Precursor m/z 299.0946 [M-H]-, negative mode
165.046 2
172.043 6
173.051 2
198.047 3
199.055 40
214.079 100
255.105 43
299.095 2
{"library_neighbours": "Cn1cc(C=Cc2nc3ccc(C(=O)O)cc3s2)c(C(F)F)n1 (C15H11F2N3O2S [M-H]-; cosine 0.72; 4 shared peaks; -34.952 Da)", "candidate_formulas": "C11H18F2O7 (-0.6 ppm), C15H13FN4O2 (-1.3 ppm), C8H18F2N6S2 (+5.4 ppm); 42 CHNOPSFCl formulas within 10 ppm", "formula": "C15H13FN4O2", "fragments": "255.105 C14H12FN4-", "smiles": "Cc1nn(C)cc1-c1nn(-c2ccc(F)cc2)cc1C(=O)O", "instrument": "Bruker timsTOF Pro 2", "collision_energy": "stepped 20/40/60 eV", "ccs": "191.9"}
